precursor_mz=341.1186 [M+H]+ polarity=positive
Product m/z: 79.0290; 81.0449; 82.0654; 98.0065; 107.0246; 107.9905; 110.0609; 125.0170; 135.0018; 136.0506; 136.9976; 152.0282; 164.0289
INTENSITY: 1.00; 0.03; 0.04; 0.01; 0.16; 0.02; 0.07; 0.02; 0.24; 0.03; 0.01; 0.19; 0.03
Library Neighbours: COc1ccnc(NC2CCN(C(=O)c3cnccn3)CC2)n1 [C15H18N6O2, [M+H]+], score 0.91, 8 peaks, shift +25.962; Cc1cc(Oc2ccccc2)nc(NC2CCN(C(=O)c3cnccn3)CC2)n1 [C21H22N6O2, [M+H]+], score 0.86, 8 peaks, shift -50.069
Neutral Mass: 340.1106
Candidate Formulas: C16H16N6OS (+2.0 ppm), C12H21F5O3S (-5.4 ppm), C11H22FN4O3PS (-6.2 ppm); 82 CHNOPSFCl formulas within 10 ppm
Formula: C16H16N6OS
Fragments: 152.0282 C6H6N3S+; 135.0018 C6H3N2S+; 110.0609 C6H8NO+; 107.0246 C5H3N2O+; 79.0290 C4H3N2+
Rdbe: 12
Smiles: C(=O)(c1cnccn1)N1CCC(Nc2ncnc3sccc23)CC1
Instrument: Bruker timsTOF Pro 2
Collision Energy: 60 eV
Ccs: 176.9
